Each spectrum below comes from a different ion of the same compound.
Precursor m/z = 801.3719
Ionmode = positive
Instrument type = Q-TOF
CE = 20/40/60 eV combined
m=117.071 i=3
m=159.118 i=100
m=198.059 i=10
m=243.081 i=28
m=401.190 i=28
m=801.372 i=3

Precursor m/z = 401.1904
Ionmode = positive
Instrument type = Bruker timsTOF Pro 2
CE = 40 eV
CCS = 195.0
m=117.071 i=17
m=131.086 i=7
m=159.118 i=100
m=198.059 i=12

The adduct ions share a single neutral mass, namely 400.1823 from 801.3719 as [2M+H]+; 400.1831 from 401.1904 as [M+H]+.
Formula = C22H28N2O3S
Fragments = from the [M+H]+ precursor, 198.059 C9H12NO2S+; 159.118 C12H15+; 131.086 C10H11+; 117.071 C9H9+
Smiles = Cc1ccc(S(C)(=O)=O)cc1NCC(=O)NC(C)c1ccc2c(c1)CCCC2
